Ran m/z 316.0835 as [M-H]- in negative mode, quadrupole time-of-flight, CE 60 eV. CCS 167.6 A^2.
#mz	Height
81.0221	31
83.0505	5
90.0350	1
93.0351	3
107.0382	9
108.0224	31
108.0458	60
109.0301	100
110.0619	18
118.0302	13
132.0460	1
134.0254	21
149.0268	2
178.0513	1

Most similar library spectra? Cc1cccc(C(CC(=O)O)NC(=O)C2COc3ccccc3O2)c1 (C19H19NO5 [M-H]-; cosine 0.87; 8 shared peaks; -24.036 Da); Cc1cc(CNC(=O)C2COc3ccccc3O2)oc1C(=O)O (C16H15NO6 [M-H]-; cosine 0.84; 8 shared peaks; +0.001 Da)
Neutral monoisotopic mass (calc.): 317.0899
State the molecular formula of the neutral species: C16H15NO6
Ion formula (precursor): C16H14NO6-
Which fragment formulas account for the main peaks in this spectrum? 134.0254 C7H4NO2-; 118.0302 C7H4NO-; 110.0619 C6H8NO-; 109.0301 C6H5O2-; 108.0458 C6H6NO-; 108.0224 C6H4O2-; 107.0382 C6H5NO-; 81.0221 C4H3NO-
Putative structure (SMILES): Cc1oc(CNC(=O)C2COc3ccccc3O2)cc1C(=O)O
